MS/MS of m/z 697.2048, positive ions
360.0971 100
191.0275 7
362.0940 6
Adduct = [2M+Na]+
Formula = C13H18F3N3O2S
Instrument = Bruker timsTOF Pro 2
Collision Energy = 60 eV
Ccs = 252.7
